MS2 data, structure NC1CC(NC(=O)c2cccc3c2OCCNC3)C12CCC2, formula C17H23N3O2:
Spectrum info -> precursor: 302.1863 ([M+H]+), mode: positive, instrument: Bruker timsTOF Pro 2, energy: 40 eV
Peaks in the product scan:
m/z | 77.0395 | 82.0656 | 91.0555 | 93.0711 | 105.0340 | 110.0970 | 133.0294 | 146.0605 | 176.0712
Int. | 38 | 30 | 23 | 35 | 93 | 23 | 999 | 26 | 190
CCS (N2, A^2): 176.2
